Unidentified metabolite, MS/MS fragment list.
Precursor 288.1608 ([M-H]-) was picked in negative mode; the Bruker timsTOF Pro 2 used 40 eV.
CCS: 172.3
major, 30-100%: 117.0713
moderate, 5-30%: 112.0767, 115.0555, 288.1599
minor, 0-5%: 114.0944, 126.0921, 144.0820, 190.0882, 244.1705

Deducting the [M-H]- adduct from the precursor gives 288.1608 + 1.0073 = 289.1681 Da.
11 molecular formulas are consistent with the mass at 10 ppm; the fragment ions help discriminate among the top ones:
C17H23NO3 +1.0 ppm, 99%
C10H20FN7O2 +6.3 ppm, 93%
C15H20FN5 -7.6 ppm, 95%
m/z 190.0882 fits C17H23NO3 (as C11H12NO2-) and rules out C15H20FN5.
Fragment-based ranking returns C17H23NO3; error = +1.0 ppm, RDBE = 7.
Diagnostic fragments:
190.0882 C11H12NO2-, loss of C6H10O
126.0921 C7H12NO-, loss of C10H10O2
117.0713 C9H9-, loss of C8H13NO3
115.0555 C9H7-, loss of C8H15NO3
112.0767 C6H10NO-, loss of C11H12O2
Record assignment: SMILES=O=C(O)C1CN(C2CCCCC2O)CC1c1ccccc1; formula=C17H23NO3
